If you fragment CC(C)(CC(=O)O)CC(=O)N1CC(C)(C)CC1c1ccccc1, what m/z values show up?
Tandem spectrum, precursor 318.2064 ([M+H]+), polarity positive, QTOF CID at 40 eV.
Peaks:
```text
- [72.081, 13%] <C4H10N+>
- [83.049, 10%] <C5H7O+>
- [91.055, 15%] <C7H7+>
- [97.065, 2%] <C6H9O+>
- [105.071, 4%] <C8H9+>
- [114.092, 31%] <C6H12NO+>
- [115.055, 6%] <C9H7+>
- [117.071, 100%] <C9H9+>
- [124.076, 2%] <C7H10NO+>
- [125.060, 2%] <C7H9O2+>
- [126.092, 4%] <C7H12NO+>
- [131.086, 9%] <C10H11+>
- [142.087, 20%] <C7H12NO2+>
- [144.094, 2%] <C11H12+>
- [159.117, 23%] <C12H15+>
- [168.139, 6%] <C10H18NO+>
- [196.134, 20%] <C11H18NO2+>
- [272.202, 9%] <C18H26NO+>
- [300.197, 2%] <C19H26NO2+>
```
